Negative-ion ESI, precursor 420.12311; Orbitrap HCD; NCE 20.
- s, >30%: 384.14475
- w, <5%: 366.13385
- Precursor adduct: [M+Cl]-
- So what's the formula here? C22H19N5O2
- Annotate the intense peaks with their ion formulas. 384.14475 C22H18N5O2-
- Identify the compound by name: Acumapimod
- Proposed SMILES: Cc1ccc(C(=O)NC2CC2)cc1-n1ncc(C(=O)c2cccc(C#N)c2)c1N
